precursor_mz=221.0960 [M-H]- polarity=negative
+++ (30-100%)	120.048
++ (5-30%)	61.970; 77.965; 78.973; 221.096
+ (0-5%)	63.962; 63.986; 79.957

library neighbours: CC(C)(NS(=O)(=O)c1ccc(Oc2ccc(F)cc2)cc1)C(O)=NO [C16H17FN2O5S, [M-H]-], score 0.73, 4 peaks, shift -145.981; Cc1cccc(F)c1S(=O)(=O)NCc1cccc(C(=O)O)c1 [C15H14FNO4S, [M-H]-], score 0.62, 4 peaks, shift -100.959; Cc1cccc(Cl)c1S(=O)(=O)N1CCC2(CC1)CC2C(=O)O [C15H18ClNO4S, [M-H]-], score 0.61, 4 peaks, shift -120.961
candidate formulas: C11H14F4 (+0.5 ppm), C9H11FN6 (+1.6 ppm), C8H18N2O3S (-2.4 ppm), C6H12F2N6O (-3.6 ppm), C10H19ClO3 (+4.5 ppm)
formula: C8H18N2O3S
fragments: 120.048 C4H10NOS-; 79.957 O3S-; 63.986 H2NOS-; 61.970 NOS-
name: l-buthionine sulfoximine
smiles: CCCCS(=N)(=O)CCC(N)C(=O)O
instrument: Orbitrap ID-X
collision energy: NCE 15%
